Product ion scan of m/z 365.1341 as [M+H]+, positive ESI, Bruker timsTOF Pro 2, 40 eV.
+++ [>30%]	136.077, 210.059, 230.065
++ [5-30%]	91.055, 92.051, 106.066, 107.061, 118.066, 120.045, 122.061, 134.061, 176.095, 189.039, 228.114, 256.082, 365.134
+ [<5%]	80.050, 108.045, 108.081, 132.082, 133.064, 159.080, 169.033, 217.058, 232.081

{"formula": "C16H15F3N6O", "smiles": "Oc1ccccc1N1CCN(c2ccc3nnc(C(F)(F)F)n3n2)CC1"}
